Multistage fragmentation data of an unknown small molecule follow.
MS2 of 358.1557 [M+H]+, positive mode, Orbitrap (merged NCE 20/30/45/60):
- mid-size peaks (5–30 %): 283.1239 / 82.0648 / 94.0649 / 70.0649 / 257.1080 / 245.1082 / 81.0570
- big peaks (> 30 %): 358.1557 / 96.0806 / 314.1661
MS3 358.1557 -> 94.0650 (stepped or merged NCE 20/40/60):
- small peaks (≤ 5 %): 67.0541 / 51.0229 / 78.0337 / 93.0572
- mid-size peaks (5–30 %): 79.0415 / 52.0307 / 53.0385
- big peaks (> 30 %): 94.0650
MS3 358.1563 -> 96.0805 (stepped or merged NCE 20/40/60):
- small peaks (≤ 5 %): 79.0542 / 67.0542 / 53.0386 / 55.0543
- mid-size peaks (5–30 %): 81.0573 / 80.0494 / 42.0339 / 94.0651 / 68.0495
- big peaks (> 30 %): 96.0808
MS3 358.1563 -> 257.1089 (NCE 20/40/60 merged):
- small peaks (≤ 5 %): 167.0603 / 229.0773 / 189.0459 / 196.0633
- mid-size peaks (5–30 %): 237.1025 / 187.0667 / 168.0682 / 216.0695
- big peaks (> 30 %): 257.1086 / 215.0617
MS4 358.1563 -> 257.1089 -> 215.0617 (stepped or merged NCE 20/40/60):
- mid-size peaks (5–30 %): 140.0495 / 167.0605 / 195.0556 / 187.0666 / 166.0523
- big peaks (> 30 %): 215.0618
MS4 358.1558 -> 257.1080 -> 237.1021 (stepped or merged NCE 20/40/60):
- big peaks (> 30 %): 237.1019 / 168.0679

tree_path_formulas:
C19H21FN3O3+ -(C13H13FN2O3)-> C6H8N+
C19H21FN3O3+ -(C13H11FN2O3)-> C6H10N+
C19H21FN3O3+ -(C4H7NO2)-> C15H14FN2O+ -(C3H6)-> C12H8FN2O+
C19H21FN3O3+ -(C4H7NO2)-> C15H14FN2O+ -(FH)-> C15H13N2O+
Formula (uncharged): C19H20FN3O3. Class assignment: Organoheterocyclic compounds > Quinolines and derivatives > Quinoline carboxylic acids. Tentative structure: CN1CC2CC1CN2c1cc2c(cc1F)c(=O)c(C(=O)O)cn2C1CC1. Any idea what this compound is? Danofloxacin.
